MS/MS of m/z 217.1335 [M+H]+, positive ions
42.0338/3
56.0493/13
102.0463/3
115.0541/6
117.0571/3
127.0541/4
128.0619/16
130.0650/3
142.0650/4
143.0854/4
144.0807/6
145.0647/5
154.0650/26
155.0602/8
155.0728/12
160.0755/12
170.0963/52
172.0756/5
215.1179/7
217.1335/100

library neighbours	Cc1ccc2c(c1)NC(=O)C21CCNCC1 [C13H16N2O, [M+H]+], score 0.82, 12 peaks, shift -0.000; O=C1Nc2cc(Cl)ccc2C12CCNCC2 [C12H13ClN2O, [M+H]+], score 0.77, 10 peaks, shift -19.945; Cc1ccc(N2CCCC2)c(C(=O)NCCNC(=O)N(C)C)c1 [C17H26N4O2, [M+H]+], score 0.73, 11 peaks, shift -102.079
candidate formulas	C13H16N2O (-0.2 ppm)
formula	C13H16N2O
smiles	Cc1ccc2c(c1)C1(CCNCC1)C(=O)N2
instrument	Orbitrap ID-X, MSn scans merged into one pseudo-MS2
collision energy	stepped or merged NCE 20/40/45/60
